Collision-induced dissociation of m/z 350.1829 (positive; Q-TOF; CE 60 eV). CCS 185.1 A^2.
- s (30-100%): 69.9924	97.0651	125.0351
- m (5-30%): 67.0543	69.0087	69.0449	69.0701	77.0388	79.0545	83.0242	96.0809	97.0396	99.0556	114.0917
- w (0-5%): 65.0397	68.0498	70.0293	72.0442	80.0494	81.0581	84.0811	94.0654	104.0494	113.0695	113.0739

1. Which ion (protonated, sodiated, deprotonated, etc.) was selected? [M+H]+
2. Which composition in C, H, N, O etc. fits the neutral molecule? C16H23N5O4
3. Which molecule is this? 3-(5-methyl-1,2-oxazol-3-yl)-1-[(oxan-4-yl)[3-(propan-2-yl)-1,2,4-oxadiazol-5-yl]methyl]urea
4. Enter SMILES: Cc1cc(NC(=O)NC(c2nc(C(C)C)no2)C2CCOCC2)no1
